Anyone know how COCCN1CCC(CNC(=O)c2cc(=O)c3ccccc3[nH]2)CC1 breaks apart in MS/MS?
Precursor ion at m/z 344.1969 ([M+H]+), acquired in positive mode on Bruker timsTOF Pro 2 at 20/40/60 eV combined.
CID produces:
- 98.097 : 8
- 124.112 : 7
- 144.045 : 30
- 146.060 : 8
- 156.139 : 53
- 167.119 : 9
- 269.128 : 6
- 344.197 : 100
Ion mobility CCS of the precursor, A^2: 186.5
